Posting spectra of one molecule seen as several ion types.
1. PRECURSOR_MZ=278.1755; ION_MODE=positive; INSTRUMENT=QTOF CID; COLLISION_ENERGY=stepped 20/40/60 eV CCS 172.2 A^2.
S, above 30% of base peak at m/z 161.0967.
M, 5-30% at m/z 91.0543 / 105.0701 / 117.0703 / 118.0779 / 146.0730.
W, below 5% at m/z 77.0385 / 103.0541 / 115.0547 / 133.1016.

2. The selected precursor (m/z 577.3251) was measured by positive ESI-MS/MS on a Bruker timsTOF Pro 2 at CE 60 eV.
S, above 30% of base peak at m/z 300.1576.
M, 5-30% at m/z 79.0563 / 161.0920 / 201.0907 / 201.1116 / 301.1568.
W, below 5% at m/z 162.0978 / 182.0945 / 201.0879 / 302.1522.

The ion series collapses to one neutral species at 277.1682 from 278.1755 as [M+H]+; 277.1679 from 577.3251 as [2M+Na]+.
FORMULA: C16H23NO3
FRAGMENTS: from the [2M+Na]+ precursor, 300.1576 C16H23NNaO3+; 201.0907 C13H13O2+; 182.0945 C11H13NNa+
SMILES: CC(C)C(NC(=O)c1ccc(C(C)(C)C)cc1)C(=O)O
